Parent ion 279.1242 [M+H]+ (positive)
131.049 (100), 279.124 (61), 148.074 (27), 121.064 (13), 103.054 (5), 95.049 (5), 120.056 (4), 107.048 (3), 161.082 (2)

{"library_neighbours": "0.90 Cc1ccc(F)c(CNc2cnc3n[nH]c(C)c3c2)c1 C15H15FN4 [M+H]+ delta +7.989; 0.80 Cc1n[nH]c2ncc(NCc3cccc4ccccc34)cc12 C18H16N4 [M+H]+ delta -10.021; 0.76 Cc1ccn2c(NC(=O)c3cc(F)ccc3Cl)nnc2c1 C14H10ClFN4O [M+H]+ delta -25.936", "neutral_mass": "278.1168", "formula": "C16H14N4O", "smiles": "Cc1[nH]nc2ncc(NCc3ccc4occc4c3)cc12", "instrument": "Orbitrap ID-X", "collision_energy": "stepped or merged NCE 20/45/60"}
